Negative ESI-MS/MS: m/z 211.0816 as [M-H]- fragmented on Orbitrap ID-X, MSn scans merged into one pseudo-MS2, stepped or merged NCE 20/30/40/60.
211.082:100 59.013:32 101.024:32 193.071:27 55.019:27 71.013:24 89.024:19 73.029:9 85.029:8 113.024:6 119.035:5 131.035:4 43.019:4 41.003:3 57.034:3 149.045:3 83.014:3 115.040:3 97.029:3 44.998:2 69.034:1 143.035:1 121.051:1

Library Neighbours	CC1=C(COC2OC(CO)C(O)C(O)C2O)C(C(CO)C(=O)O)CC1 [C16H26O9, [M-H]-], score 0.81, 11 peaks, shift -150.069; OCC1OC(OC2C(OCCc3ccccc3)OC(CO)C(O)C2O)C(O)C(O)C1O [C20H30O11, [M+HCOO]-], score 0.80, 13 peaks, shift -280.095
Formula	C7H16O7
Class	Organooxygen compounds
Smiles	OCC(O)C(O)C(O)C(O)C(O)CO
Name	Perseitol
Reported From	Scurrula fusca
